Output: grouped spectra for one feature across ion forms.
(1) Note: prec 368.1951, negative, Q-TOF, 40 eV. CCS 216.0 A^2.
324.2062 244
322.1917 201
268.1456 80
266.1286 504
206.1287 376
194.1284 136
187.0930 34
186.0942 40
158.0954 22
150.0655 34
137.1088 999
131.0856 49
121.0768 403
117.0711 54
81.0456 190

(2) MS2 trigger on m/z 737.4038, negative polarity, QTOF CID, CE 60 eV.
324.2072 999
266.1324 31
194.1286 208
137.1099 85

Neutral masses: 369.2024 from 368.1951 as [M-H]-; 369.2055 from 737.4038 as [2M-H]-.
Provide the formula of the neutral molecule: C21H27N3O3. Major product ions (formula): from the [2M-H]- precursor, 324.2072 C20H26N3O-, 266.1324 C16H16N3O-, 194.1286 C10H16N3O-, 137.1099 C8H13N2-. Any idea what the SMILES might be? Cc1cc(C(=O)N2CCC(C(=O)O)(c3ccccc3)CC2)nn1C(C)(C)C.
